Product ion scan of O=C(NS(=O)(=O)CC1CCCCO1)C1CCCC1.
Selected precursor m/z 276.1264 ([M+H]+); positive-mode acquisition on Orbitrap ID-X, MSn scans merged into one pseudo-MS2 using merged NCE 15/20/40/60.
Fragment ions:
{(41.0385 8) (C3H5+),(69.0695 100) (C5H9+),(79.0209 3) (C2H7OS+),(97.0643 48) (C6H9O+)}
